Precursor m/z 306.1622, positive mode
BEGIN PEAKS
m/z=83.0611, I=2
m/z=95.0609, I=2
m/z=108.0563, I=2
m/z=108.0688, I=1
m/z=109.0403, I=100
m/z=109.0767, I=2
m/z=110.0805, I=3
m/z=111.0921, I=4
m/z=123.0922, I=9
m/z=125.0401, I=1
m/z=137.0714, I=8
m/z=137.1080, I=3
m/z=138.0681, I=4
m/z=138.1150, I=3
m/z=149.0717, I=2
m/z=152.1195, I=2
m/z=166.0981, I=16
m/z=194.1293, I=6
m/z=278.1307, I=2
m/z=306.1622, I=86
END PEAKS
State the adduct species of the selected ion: [M+H]+
Which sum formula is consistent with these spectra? C16H20FN3O2
Fragment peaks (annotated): 194.1293 C10H16N3O+; 137.0714 C7H9N2O+; 111.0921 C6H11N2+
Rings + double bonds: 8
Proposed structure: CCn1nc(C)cc1C(=O)NCC(C)Oc1cccc(F)c1
Which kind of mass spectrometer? Bruker timsTOF Pro 2
Collision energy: stepped 20/40/60 eV
